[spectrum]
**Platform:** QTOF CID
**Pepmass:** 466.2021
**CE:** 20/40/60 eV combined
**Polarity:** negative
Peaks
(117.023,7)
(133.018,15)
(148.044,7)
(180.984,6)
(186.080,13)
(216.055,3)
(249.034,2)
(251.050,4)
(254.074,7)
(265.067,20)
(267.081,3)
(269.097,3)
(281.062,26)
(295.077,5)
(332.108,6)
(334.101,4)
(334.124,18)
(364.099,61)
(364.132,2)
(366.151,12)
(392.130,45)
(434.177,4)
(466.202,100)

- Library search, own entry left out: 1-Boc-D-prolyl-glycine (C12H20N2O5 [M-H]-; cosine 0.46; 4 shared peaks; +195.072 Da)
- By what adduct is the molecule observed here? [M-H]-
- Monoisotopic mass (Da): 467.2090
- Which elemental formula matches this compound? C22H33N3O6S
- Fragmentation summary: 434.177 C21H28N3O5S-; 392.130 C18H22N3O5S-; 366.151 C17H24N3O4S-; 364.099 C16H18N3O5S-; 334.124 C16H20N3O3S-; 332.108 C16H18N3O3S-; 180.984 C7H3NO3S-; 148.044 C5H10NO2S-
- SMILES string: COc1ccc(S(=O)(=O)N2CCCCC2)cc1NC(=O)C1CCCN1C(=O)OC(C)(C)C
